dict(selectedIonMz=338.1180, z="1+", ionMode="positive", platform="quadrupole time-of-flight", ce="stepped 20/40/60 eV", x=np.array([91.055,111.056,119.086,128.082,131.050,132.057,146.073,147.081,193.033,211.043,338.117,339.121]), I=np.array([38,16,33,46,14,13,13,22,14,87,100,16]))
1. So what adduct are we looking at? [M+H]+
2. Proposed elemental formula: C15H19N3O4S
3. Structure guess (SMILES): CCCc1nnc(NS(=O)(=O)c2cccc3c2OC(C)(C)C3)o1
